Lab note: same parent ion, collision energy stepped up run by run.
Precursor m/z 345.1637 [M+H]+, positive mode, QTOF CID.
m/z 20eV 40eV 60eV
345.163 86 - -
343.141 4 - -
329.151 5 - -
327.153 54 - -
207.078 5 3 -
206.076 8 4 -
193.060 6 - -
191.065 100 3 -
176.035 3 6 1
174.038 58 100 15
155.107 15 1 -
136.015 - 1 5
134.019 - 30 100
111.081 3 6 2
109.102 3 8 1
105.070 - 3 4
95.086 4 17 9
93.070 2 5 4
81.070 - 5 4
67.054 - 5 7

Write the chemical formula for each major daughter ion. 327.153 C19H23N2OS+, 191.065 C10H11N2S+, 174.038 C10H8NS+, 155.107 C9H15O2+, 95.086 C7H11+. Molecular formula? C19H24N2O2S. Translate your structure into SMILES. C(NC(=O)CC1CCOC(CC)C1)c1nc(-c2ccccc2)cs1.
